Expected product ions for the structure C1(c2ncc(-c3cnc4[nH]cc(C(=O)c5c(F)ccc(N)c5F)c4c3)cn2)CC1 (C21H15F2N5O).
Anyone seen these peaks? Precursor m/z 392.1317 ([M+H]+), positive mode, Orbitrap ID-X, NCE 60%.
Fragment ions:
>30%: 156.025, 392.133, 236.106
5-30%: 237.114, 126.035, 364.103, 298.080, 236.070, 263.093, 146.041, 169.039, 235.098, 128.031
